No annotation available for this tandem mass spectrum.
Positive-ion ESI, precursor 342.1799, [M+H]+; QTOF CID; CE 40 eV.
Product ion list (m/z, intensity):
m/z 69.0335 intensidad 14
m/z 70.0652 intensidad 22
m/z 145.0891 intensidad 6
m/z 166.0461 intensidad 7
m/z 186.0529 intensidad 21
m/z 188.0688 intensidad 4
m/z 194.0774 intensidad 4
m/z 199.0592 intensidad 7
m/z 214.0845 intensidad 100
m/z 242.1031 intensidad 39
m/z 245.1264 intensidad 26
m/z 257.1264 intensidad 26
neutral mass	341.1715
precursor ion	C17H23F3N3O+
fragments	257.1264 C13H16F3N2+, 245.1264 C12H16F3N2+, 242.1031 C12H13F3N2+, 214.0845 C11H11F3N+, 186.0529 C9H7F3N+, 166.0461 C9H6F2N+, 70.0652 C4H8N+, 69.0335 C4H5O+
formula	C17H22F3N3O
rdbe	7
groups	amide; tertiary amine; aniline nitrogen; benzene ring; piperazine; trifluoromethyl
smiles	CN1CCN(c2ccc(C(F)(F)F)cc2CNC(=O)C2CC2)CC1
